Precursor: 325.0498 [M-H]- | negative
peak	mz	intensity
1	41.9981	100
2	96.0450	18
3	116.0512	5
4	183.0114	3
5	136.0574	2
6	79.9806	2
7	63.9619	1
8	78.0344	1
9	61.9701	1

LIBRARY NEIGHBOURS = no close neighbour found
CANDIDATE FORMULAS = C11H16F2N2O3S2 (+0.1 ppm), C15H11N4O3P (+0.6 ppm), C10H16Cl2F4N2O (-1.5 ppm), C9H11ClN10S (-2.0 ppm), C11H12Cl2N8 (+2.7 ppm); 52 CHNOPSFCl formulas within 5 ppm
FORMULA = C11H16F2N2O3S2
SMILES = Cc1ncsc1CCS(=O)(=O)NC(=O)C(C)C(C)(F)F
INSTRUMENT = Orbitrap ID-X
COLLISION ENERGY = NCE 60%
